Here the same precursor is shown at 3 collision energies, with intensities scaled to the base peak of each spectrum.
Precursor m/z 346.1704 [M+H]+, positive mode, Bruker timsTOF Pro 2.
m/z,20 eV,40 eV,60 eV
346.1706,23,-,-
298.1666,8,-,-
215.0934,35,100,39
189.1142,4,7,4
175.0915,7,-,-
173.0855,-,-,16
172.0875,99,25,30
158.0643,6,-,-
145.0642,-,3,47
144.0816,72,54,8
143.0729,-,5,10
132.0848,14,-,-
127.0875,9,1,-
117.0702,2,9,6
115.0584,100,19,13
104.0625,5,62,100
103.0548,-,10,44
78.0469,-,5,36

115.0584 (C6H11S+) dominates at low energy and 104.0625 (C8H8+) at high energy.
fragments	215.0934 C11H11N4O+, 172.0875 C10H10N3+, 132.0848 C6H14NS+, 115.0584 C6H11S+, 104.0625 C8H8+, 103.0548 C8H7+, 78.0469 C6H6+
formula	C17H23N5OS
smiles	CSC1(CNC(=O)NC(C)c2ccc(-n3ccnn3)cc2)CCC1
